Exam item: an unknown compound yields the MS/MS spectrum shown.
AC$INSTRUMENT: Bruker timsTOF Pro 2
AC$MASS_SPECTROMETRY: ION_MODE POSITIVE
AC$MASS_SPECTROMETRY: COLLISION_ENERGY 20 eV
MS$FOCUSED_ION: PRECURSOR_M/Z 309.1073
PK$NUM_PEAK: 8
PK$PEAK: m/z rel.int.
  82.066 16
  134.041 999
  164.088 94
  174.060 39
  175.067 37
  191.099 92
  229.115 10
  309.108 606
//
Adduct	[M+H]+
Formula	C15H17FN2O2S
Smiles	N#Cc1cc(F)ccc1CN(C1CC1)C1CCS(=O)(=O)C1
